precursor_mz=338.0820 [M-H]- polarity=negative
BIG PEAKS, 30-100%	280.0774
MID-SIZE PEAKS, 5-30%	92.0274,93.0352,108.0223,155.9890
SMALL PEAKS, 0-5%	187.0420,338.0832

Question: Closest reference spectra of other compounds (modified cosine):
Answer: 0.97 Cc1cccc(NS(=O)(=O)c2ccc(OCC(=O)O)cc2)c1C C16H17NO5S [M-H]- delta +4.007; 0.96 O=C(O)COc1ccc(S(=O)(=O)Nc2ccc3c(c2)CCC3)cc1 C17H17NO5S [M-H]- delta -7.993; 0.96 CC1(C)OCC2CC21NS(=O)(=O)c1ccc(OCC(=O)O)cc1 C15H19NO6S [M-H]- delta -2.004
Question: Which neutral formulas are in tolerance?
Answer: C14H17N3O5S (+1.1 ppm), C9H15ClF5N5O (+2.2 ppm), C16H14N5O2P (+2.3 ppm), C17H16F3NOS (-3.5 ppm), C9H18ClN7O3S (+3.7 ppm); 85 CHNOPSFCl formulas within 10 ppm
Question: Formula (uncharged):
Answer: C14H17N3O5S
Question: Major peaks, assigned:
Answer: 280.0774 C12H14N3O3S-, 93.0352 C6H5O-
Question: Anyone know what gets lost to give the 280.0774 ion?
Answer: C2H2O2
Question: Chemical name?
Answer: 2-(4-{[1-(propan-2-yl)-1H-pyrazol-3-yl]sulfamoyl}phenoxy)acetic acid
Question: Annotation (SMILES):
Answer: CC(C)n1ccc(NS(=O)(=O)c2ccc(OCC(=O)O)cc2)n1
Question: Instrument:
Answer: Bruker timsTOF Pro 2
Question: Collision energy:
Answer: stepped 20/40/60 eV
Question: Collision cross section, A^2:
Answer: 170.1
